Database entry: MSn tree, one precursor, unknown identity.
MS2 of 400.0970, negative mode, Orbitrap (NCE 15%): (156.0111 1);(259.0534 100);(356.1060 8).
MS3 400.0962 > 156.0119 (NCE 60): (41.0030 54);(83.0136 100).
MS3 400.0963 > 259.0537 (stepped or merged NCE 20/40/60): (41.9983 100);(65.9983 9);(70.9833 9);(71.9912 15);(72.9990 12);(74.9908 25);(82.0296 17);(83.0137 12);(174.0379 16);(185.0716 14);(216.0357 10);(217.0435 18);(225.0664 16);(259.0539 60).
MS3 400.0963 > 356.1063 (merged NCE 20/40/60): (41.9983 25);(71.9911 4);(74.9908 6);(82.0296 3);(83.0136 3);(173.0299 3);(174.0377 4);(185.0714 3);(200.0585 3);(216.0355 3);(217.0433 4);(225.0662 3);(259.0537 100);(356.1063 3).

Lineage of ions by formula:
C19H18N3O5S- -(C13H12N2O3)-> C6H6NO2S-
C19H18N3O5S- -(C6H7NO3)-> C13H11N2O2S-
C19H18N3O5S- -(CO2)-> C18H18N3O3S-
1. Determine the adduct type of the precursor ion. [M-H]-
2. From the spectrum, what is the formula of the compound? C19H19N3O5S
3. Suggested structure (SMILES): Cc1onc(-c2ccccc2)c1C(=O)NC1C(=O)N2C1SC(C)(C)C2C(=O)O
4. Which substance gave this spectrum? oxacillin
